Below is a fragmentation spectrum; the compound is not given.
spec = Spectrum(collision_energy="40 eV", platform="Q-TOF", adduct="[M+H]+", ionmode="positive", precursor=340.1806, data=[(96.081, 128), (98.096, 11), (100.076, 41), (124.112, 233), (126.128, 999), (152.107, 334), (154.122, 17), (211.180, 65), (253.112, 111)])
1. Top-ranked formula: C15H25N5O2S
2. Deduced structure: O=C(CN1CCC(CCN2CCOCC2)CC1)Nc1nncs1
